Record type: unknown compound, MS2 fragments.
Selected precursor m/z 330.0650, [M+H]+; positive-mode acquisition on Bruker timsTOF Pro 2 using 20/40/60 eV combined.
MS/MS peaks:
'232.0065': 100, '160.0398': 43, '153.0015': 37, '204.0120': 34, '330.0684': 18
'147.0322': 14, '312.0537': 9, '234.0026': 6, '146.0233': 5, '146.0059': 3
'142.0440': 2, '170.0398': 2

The [M+H]+ assignment implies a neutral mass of 330.0650 - 1.0073 = 329.0577 Da.
Mass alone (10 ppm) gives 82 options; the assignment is C14H11N5O3S, error -1.6 ppm, RDBE 12.
Given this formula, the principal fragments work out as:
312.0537 C14H10N5O2S+, loss of water (H2O)
232.0065 C11H6NO3S+, loss of C3H6N4
204.0120 C10H6NO2S+, loss of C4H6N4O
146.0059 C8H4NS+, loss of C6H8N4O3
Everything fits Cn1cnc(NC(=O)c2csc(-c3ccc4c(c3)OCO4)n2)n1, a C14H11N5O3S molecule.
Similar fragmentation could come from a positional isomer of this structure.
